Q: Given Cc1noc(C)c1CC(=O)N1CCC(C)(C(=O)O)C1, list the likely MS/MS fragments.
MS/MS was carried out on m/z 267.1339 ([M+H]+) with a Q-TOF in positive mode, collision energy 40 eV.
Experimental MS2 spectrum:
peak_mz:
84.0812; 110.0604; 82.0653; 128.0711; 112.0760; 68.0496; 85.0645; 130.0865; 138.0564; 197.1294; 184.0981; 96.0442; 92.0499
height:
100; 69; 14; 14; 13; 7; 6; 6; 5; 2; 2; 2; 2
annotation:
C5H10N+; C6H8NO+; C5H8N+; C6H10NO2+; C6H10NO+; C4H6N+; C5H9O+; C6H12NO2+; C7H8NO2+; C10H17N2O2+; -; C5H6NO+; C6H6N+
